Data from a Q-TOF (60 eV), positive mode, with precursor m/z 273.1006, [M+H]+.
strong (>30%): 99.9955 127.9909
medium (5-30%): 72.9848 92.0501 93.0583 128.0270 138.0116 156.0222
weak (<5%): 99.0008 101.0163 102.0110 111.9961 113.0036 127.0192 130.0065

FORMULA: C12H17ClN2O3
NAME: (2R)-2-[(4-chloro-1-ethyl-1H-pyrrol-2-yl)formamido]-3-methylbutanoic acid
SMILES: CCn1cc(Cl)cc1C(=O)NC(C(=O)O)C(C)C
